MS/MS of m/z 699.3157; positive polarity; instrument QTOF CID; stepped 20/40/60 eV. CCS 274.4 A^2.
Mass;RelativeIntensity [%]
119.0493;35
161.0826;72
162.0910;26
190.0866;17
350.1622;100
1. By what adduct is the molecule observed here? [2M+H]+
2. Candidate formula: C19H19N5O2
3. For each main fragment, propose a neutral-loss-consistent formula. 350.1622 C19H20N5O2+; 190.0866 C11H12NO2+; 162.0910 C10H12NO+; 161.0826 C8H9N4+; 119.0493 C8H7O+
4. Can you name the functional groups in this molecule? amide; benzene ring
5. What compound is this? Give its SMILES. Cc1cccc(C(=O)NC(C)C(=O)Nc2ccc(-c3nnc[nH]3)cc2)c1
